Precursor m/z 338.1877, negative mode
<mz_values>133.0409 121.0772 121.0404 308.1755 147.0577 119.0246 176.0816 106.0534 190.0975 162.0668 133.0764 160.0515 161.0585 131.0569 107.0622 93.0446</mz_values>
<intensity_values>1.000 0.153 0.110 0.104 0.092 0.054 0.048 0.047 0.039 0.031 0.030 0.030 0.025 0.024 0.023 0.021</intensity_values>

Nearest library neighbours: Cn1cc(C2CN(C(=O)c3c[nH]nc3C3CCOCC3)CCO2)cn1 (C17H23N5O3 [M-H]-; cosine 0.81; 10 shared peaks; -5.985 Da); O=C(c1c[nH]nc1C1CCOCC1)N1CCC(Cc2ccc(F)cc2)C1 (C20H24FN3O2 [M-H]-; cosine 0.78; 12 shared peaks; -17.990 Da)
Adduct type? [M-H]-
Neutral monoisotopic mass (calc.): 339.1947
What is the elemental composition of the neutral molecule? C20H25N3O2
What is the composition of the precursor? C20H24N3O2-
Inferred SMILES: n1[nH]cc(C(=O)N2CCC(c3cccc(C)c3)C2)c1C1CCOCC1
Compound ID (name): 4-[3-(3-methylphenyl)pyrrolidine-1-carbonyl]-3-(oxan-4-yl)-1H-pyrazole
Instrument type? Bruker timsTOF Pro 2
CE: 60 eV
CCS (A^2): 192.1
